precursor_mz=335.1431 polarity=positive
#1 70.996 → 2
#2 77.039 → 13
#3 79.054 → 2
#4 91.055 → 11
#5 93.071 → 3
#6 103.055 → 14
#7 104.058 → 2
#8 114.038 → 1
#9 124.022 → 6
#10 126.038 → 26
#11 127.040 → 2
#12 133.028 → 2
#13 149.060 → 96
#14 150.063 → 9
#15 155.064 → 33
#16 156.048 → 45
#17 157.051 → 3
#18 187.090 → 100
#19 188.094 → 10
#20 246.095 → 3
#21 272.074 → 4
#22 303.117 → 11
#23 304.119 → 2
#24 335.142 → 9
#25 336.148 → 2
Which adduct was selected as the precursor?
[M+H]+
What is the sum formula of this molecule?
C17H22N2O3S
What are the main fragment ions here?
187.090 C8H15N2OS+; 156.048 C7H10NOS+; 149.060 C9H9O2+
Any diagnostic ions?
91.055 = benzyl/tropylium, 77.039 = phenyl
How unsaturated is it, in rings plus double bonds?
8
Structure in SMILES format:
c1(O)c(CC)cccc1C(=O)N(C)Cc1csc(C(C)OC)n1
Instrument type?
Bruker timsTOF Pro 2
Collision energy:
stepped 20/40/60 eV
CCS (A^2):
180.7
